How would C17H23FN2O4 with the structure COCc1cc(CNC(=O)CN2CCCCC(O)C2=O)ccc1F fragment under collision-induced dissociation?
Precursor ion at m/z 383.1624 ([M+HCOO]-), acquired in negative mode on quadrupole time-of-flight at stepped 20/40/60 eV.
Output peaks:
{"msms": [[139.0564,115,"C8H8FO-"],[225.1050,54,"C11H14FN2O2-"],[291.1512,78,"C16H20FN2O2-"],[307.1460,105,"C16H20FN2O3-"],[309.1630,225,"C16H22FN2O3-"],[337.1580,999,"C17H22FN2O4-"]]}
Collision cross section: 187.8
